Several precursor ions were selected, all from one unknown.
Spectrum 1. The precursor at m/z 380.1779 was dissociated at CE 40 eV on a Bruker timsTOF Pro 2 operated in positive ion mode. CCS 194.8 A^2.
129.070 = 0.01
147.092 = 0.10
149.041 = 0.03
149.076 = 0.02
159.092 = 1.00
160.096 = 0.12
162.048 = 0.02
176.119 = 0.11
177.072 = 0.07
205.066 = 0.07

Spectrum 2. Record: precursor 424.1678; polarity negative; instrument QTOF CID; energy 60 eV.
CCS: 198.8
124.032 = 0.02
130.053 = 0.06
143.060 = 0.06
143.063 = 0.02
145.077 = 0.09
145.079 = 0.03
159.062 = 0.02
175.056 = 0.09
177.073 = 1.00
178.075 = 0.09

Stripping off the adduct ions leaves 379.1706 from 380.1779 as [M+H]+; 379.1696 from 424.1678 as [M+HCOO]-.
formula	C22H22FN3O2
fragments	from the [M+HCOO]- precursor, 177.073 C11H10FO-; 145.077 C9H9N2-; 143.060 C9H7N2-
smiles	Cn1c(CCNC(=O)C2CC23CCOc2ccc(F)cc23)nc2ccccc21
